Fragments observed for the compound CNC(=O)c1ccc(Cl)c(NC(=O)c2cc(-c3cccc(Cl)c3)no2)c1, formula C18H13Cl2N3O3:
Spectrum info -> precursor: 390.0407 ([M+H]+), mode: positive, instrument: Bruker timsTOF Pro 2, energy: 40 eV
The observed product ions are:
less abundant (5–30 %): m/z 179.985 [C8H3ClNO2+]; 239.038; 323.022 [C17H8ClN2O3+]; 358.998 [C17H9Cl2N2O3+]
abundant (> 30 %): m/z 150.011 [C8H5ClN+]; 178.006 [C9H5ClNO+]; 267.032 [C15H8ClN2O+]; 295.027 [C16H8ClN2O2+]
